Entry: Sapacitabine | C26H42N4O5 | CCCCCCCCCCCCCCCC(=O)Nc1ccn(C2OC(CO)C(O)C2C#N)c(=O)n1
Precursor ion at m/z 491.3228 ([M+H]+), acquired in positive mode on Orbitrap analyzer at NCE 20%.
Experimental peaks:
491.3218 5 C26H43N4O5+
350.2800 100 C20H36N3O2+
350.2310 4
253.0921 5 C10H13N4O4+
112.0501 86 C4H6N3O+
